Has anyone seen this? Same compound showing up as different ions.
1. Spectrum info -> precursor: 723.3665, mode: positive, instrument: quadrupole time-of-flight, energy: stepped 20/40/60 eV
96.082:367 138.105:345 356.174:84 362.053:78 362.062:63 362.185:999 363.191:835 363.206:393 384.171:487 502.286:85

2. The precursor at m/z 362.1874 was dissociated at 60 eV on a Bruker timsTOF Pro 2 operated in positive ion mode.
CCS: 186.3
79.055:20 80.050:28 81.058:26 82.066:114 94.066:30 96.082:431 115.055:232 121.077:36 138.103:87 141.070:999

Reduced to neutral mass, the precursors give 361.1796 from 723.3665 as [2M+H]+, 361.1801 from 362.1874 as [M+H]+.
formula	C22H23N3O2
fragments	from the [2M+H]+ precursor, 362.185 C22H24N3O2+, 96.082 C6H10N+
smiles	CCc1nnc(C23CCC2CCN3C(=O)Cc2cccc3ccccc23)o1
